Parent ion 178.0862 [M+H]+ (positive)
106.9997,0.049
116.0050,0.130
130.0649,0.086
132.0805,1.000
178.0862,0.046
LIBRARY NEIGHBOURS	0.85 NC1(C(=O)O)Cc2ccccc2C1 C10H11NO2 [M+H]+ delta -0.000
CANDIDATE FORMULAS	C10H11NO2 (-0.3 ppm), C5H12ClN5 (+4.5 ppm)
FORMULA	C10H11NO2
CLASS	Organoheterocyclic compounds / Tetrahydroisoquinolines
SMILES	O=C(O)C1Cc2ccccc2CN1
INSTRUMENT	Orbitrap ID-X
COLLISION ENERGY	30% (normalized)
